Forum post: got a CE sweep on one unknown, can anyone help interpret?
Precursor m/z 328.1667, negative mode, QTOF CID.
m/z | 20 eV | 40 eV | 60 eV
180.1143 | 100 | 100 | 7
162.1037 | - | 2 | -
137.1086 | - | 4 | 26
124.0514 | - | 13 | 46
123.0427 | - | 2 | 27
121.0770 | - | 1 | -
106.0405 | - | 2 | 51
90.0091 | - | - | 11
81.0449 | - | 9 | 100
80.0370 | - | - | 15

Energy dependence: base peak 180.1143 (C9H14N3O-) at low CE -> 81.0449 (C4H5N2-) at high CE.
1. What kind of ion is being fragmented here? [M-H]-
2. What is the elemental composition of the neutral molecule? C18H23N3O3
3. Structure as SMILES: Cc1c(C(=O)NCC(C(=O)O)c2ccccc2)cnn1C(C)(C)C
